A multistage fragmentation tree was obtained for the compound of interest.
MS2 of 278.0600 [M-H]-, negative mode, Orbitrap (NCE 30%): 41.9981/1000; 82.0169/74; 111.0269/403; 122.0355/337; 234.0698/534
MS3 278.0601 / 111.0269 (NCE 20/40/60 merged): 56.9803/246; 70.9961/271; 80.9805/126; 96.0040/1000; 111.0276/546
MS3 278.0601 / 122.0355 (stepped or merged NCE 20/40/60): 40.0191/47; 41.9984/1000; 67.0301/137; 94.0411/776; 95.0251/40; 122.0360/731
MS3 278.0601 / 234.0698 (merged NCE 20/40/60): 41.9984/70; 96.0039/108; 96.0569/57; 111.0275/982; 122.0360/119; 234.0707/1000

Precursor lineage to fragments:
C12H12N3O3S-, minus C6H5N3O3 gives C6H7S-
C12H12N3O3S-, minus C7H8O2S gives C5H4N3O-
C12H12N3O3S-, minus CO2 gives C11H12N3OS-
Question: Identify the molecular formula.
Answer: C12H13N3O3S
Question: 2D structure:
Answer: Cc1cc(C(=O)Nc2cnn(CC(=O)O)c2)sc1C
